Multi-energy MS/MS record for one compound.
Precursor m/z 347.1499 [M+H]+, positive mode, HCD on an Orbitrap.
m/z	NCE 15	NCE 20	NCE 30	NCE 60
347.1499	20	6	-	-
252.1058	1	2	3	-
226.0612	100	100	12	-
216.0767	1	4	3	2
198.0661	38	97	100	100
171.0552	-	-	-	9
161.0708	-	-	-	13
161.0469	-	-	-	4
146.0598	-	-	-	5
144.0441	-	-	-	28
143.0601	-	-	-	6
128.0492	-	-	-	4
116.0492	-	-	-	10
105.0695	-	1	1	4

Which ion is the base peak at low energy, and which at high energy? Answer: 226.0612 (C12H8N3O2+) and 198.0661 (C11H8N3O+), respectively.
Which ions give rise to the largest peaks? 226.0612 C12H8N3O2+; 198.0661 C11H8N3O+; 116.0492 C8H6N+. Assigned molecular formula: C20H18N4O2. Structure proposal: C(CNC(=O)Cn1c(-c2nnco2)cc2ccccc21)c1ccccc1.
